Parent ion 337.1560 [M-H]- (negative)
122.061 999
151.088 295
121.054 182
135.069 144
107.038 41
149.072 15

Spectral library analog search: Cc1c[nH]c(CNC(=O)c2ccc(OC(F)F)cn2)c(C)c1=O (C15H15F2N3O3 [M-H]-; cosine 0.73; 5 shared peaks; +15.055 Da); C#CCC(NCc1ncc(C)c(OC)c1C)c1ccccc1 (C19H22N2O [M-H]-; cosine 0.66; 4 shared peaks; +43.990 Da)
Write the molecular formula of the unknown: C20H22N2O3
What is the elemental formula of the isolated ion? C20H21N2O3-
Can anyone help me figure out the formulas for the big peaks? 151.088 C8H11N2O-, 122.061 C7H8NO-, 121.054 C7H7NO-
Annotated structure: N(Cc1[nH]cc(C)c(=O)c1C)C(=O)Cc1coc2cc(C)c(C)cc12
Instrument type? Bruker timsTOF Pro 2
Which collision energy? 60 eV
Collision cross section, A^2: 188.0
